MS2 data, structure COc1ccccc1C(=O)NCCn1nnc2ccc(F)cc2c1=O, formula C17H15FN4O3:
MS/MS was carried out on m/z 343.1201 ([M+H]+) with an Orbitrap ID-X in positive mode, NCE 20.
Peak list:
+++ (above 30% of base peak):
135.0440 [C8H7O2+], 177.1023, 178.0863 [C10H12NO2+]
++ (5-30%):
134.0600 [C8H8NO+], 272.0720
+ (below 5%):
182.0613
